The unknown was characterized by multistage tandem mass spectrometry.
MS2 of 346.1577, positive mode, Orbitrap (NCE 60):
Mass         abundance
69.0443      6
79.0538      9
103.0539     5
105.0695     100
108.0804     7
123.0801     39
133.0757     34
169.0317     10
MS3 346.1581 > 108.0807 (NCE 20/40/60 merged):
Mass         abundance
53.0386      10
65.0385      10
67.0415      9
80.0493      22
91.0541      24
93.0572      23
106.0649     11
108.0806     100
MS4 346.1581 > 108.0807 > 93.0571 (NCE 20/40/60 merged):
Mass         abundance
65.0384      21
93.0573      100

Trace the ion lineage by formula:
C18H24N3O2S+ -(C11H14N2O2S)-> C7H10N+ -(CH3)-> C6H7N+
How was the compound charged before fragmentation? [M+H]+. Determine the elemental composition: C18H23N3O2S. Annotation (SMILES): Cc1ccc(S(=O)(=O)N2C3CCC2CC(n2ccnc2)C3)c(C)c1.
